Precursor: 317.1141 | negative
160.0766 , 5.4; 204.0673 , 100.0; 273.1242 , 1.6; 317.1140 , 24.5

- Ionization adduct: [M-H]-
- Which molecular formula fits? C16H18N2O5
- Proposed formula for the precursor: C16H17N2O5-
- Substructures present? carboxylic acid; amide; lactam; benzene ring; morpholine
- Please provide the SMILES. O=C(O)C1COCCN1C(=O)c1cccc(N2CCCC2=O)c1
- Instrument: Bruker timsTOF Pro 2
- CE: 20 eV
- Collision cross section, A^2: 185.5
